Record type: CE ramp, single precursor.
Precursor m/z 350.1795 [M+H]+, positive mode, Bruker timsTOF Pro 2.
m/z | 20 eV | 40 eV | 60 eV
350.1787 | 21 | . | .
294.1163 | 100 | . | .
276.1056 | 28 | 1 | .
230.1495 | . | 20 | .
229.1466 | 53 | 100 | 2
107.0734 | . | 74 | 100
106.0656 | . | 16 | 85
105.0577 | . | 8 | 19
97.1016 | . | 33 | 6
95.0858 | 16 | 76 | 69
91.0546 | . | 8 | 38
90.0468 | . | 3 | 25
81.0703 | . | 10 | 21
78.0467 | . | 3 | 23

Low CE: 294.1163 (C15H20NO3S+) most intense. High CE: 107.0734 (C7H9N+) most intense.
Elemental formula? C19H27NO3S. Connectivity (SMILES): C1C=C(CC(=O)Nc2cccc(CS(=O)(=O)C(C)(C)C)c2)CCC1.
